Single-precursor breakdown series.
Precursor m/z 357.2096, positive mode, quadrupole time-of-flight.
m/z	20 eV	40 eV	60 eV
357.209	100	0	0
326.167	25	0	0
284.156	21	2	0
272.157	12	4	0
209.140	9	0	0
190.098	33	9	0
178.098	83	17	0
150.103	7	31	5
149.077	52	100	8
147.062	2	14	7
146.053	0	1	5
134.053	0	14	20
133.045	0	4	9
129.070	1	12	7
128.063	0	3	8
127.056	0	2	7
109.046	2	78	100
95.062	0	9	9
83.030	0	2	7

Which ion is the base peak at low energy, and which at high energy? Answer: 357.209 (C20H26FN4O+) and 109.046 (C7H6F+), respectively.
ADDUCT: [M+H]+
FRAGMENTS: 326.167 C19H21FN3O+; 284.156 C17H19FN3+; 272.157 C16H19FN3+; 190.098 C10H12N3O+; 178.098 C9H12N3O+; 149.077 C10H10F+; 147.062 C10H8F+; 134.053 C9H7F+
FORMULA: C20H25FN4O
SMILES: c1cc(C2C(NC3CC(c4cccc(F)c4)C3)CCC(=O)N2C)n(C)n1
